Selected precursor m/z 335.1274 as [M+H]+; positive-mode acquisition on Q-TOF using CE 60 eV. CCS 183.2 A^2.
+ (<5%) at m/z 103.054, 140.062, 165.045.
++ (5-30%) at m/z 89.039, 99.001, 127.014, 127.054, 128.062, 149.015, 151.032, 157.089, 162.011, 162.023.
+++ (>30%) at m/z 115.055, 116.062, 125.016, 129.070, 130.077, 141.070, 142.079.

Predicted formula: C16H19ClN4O2. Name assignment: 1-[(3R,4S)-3-(4-chlorophenyl)-4-(hydroxymethyl)pyrrolidin-1-yl]-3-(1H-1,2,3-triazol-1-yl)propan-1-one. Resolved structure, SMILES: C1C(CO)C(c2ccc(Cl)cc2)CN1C(=O)CCn1ccnn1.
